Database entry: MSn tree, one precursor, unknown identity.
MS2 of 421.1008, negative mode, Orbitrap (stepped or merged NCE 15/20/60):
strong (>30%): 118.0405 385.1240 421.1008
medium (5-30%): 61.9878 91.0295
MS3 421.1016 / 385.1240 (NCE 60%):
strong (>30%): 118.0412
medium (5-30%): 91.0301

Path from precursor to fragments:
C20H20Cl2FN4O-, minus ClH gives C20H19ClFN4O-
{"adduct": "[M+Cl]-", "formula": "C20H20ClFN4O", "smiles": "c1(N2CCC(C(=O)NC(C)c3ccc(Cl)c(F)c3)CC2)ccc(C#N)cn1"}
